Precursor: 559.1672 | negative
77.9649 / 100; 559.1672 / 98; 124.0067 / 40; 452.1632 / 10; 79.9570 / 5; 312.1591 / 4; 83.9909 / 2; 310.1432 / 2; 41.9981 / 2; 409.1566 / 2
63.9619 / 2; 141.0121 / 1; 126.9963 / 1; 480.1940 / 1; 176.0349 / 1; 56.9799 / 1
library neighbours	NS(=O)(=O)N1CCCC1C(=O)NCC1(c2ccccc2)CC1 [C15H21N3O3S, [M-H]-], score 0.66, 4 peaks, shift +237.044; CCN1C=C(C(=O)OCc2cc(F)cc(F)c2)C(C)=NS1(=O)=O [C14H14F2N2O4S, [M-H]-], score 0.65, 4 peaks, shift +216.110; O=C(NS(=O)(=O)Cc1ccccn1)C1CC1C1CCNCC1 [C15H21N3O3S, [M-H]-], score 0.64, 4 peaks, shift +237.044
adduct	[M-H]-
candidate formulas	C31H30Cl2N4O2 (-0.2 ppm), C22H34F2O12S (+1.0 ppm), C17H30ClFN8O10 (-2.3 ppm), C26H32N4O6S2 (-3.3 ppm); 332 CHNOPSFCl formulas within 5 ppm
formula	C26H32N4O6S2
rdbe	13
smiles	CCNS(=O)(=O)NC(=O)c1csc(CN(CCCc2ccccc2)C(=O)c2cc(OC)c(C)c(OC)c2)n1
instrument	Orbitrap ID-X
collision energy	stepped or merged NCE 20/30/60
